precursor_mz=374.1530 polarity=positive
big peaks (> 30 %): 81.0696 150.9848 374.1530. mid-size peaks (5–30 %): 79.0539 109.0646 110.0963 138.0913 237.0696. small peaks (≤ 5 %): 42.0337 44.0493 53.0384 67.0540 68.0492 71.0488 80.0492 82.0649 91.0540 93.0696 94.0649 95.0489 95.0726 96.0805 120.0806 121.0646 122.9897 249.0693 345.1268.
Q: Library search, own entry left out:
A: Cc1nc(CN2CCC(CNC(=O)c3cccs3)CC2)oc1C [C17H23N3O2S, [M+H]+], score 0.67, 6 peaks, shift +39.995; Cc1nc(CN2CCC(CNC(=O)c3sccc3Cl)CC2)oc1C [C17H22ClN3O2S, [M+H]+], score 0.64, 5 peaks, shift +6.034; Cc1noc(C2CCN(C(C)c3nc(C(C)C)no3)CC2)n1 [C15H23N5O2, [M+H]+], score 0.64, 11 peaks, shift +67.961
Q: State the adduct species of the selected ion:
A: [M+H]+
Q: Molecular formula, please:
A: C19H23N3O3S
Q: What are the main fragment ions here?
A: 150.9848 C7H3O2S+; 138.0913 C8H12NO+; 109.0646 C7H9O+; 81.0696 C6H9+; 79.0539 C6H7+
Q: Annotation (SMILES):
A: O=C(c1cc2occc2s1)N1CCN(C(=O)C2CC23CCNCC3)CC1
Q: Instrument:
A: Orbitrap ID-X
Q: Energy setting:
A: merged NCE 15/20/30/60
